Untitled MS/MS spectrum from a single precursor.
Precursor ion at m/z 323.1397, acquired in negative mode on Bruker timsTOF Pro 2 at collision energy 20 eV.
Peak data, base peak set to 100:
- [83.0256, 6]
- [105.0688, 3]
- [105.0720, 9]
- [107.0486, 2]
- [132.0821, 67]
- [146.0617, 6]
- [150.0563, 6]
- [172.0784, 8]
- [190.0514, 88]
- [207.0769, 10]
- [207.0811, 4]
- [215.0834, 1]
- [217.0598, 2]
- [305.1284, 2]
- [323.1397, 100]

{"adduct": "[M-H]-", "formula": "C19H20N2O3", "smiles": "COc1cccc(C(=O)NCC(=O)NCC2Cc3ccccc32)c1"}
